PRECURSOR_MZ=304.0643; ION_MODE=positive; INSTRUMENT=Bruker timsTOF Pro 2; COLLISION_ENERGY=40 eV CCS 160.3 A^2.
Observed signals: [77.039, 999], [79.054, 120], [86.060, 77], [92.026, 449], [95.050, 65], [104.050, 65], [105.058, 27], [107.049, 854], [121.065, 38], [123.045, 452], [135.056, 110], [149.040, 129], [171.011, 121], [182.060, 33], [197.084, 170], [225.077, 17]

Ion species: [M+H-NH3]+. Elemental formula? C15H16N2O4S. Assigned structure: COc1ccc(S(=O)(=O)N(C)c2ccccc2C(N)=O)cc1.
